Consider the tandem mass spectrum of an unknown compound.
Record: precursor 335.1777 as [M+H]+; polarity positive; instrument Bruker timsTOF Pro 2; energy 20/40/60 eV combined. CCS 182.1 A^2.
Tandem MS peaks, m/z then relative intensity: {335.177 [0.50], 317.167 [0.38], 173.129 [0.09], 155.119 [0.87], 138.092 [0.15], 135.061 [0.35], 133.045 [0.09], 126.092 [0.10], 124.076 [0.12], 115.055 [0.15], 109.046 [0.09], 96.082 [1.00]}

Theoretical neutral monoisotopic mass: 334.1693
Which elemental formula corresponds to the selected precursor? C18H24FN2O3+
Assigned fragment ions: 317.167 C18H22FN2O2+, 173.129 C8H17N2O2+, 155.119 C8H15N2O+, 135.061 C9H8F+, 133.045 C9H6F+, 126.092 C7H12NO+, 109.046 C7H6F+, 96.082 C6H10N+
The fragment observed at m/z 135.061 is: C9H8F+
Mass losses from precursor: H2O (water) to 317.167
Identify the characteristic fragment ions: 109.046 = fluorobenzyl
What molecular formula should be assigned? C18H23FN2O3
Double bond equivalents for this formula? 8
Functional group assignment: amide, alcohol, benzene ring, piperidine, aryl fluoride
Identify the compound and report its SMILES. CNC(=O)CC1(O)CCCN(C(=O)CC=Cc2ccc(F)cc2)C1
